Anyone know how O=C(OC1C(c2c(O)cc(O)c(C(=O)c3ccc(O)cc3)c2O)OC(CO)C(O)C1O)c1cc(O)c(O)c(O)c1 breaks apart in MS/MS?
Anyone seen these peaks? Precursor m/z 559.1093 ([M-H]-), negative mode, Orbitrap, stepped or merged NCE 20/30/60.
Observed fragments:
**dominant** 125.0245 169.0142 175.0037 269.0444 287.0548 407.0960
**intermediate** 193.0140 317.0648
